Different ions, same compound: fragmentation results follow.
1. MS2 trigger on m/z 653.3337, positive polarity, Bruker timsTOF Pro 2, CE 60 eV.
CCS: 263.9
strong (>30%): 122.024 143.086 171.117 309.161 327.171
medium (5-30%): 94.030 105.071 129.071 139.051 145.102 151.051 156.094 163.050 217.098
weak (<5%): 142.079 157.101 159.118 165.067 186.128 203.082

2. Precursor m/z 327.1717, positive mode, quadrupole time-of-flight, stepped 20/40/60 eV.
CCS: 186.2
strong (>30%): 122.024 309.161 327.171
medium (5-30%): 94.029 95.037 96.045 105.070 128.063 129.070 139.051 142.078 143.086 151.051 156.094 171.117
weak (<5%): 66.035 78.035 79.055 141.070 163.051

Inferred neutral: 326.1632 from 653.3337 as [2M+H]+; 326.1644 from 327.1717 as [M+H]+
{"formula": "C19H22N2O3", "fragments": "from the [M+H]+ precursor, 309.161 C19H21N2O2+; 171.117 C13H15+; 143.086 C11H11+; 122.024 C6H4NO2+; 94.029 C5H4NO+", "smiles": "Cc1cccc(CC2(O)CCN(C(=O)c3cc[nH]c(=O)c3)CC2)c1"}
